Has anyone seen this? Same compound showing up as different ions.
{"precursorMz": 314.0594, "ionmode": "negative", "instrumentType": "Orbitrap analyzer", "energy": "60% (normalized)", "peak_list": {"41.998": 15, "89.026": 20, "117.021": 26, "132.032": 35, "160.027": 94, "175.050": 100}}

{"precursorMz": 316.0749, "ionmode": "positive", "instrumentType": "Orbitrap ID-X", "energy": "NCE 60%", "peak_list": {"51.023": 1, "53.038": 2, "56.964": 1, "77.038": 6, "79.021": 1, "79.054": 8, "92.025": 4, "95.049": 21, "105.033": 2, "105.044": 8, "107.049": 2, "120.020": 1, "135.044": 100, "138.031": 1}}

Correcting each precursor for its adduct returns 315.0667 from 314.0594 as [M-H]-; 315.0676 from 316.0749 as [M+H]+.
- What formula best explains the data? C15H13N3O3S
- Annotate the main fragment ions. from the [M+H]+ precursor, 135.044 C8H7O2+, 95.049 C6H7O+, 79.054 C6H7+, 77.038 C6H5+
- Candidate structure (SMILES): COc1ccccc1C(=O)Nc1nnc(Cc2cccs2)o1
